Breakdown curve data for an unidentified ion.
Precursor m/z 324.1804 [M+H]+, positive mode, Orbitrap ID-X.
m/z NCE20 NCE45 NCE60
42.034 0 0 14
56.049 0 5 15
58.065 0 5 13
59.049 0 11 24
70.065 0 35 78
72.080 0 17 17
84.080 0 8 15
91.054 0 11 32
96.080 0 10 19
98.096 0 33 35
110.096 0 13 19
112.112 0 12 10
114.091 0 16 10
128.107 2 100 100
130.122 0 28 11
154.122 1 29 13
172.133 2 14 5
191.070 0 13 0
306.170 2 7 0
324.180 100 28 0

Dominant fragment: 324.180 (C17H26NO5+) at low energy, 128.107 (C7H14NO+) at high energy.
{"fragments": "191.070 C11H11O3+; 172.133 C9H18NO2+; 154.122 C9H16NO+; 130.122 C7H16NO+; 128.107 C7H14NO+; 114.091 C6H12NO+; 112.112 C7H14N+; 110.096 C7H12N+", "formula": "C17H25NO5", "smiles": "COC(=O)c1ccc(OCC(O)CN2CC(C)OC(C)C2)cc1"}
